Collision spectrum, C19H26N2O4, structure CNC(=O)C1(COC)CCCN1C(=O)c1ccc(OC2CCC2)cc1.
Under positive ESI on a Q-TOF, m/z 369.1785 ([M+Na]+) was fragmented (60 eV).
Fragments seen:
83.0490 23 C5H7O+
134.0613 100 C8H8NO+
138.0096 3
160.0752 3 C10H10NO+
163.1142 2
172.0858 3 C10H13NaO+
188.1083 22 C12H14NO+
200.0690 3 C10H11NNaO2+
202.0753 2
228.0847 2
229.0994 5
230.1067 7
230.1114 2
231.1034 3 C14H15O3+
231.1116 6 C13H15N2O2+
231.1164 5
256.1177 3 C13H17N2NaO2+
275.1384 4 C15H19N2O3+
284.1539 6 C17H20N2O2+
